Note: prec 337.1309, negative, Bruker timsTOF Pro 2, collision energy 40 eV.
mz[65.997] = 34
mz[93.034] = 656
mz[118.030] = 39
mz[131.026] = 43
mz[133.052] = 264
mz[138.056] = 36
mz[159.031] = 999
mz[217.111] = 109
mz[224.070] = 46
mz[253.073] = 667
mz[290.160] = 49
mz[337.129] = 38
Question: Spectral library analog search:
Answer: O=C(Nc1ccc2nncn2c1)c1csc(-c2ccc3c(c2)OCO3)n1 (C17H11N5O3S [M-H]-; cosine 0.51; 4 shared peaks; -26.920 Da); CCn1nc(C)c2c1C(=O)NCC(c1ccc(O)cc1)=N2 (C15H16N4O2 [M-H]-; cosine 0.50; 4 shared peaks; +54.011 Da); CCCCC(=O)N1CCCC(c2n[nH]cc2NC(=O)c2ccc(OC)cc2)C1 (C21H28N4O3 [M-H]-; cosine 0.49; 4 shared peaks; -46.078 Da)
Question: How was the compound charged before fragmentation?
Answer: [M-H]-
Question: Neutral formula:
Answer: C18H18N4O3
Question: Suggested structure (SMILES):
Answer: O=C(Nc1ccc2nncn2c1)c1ccccc1OCC1CCCO1
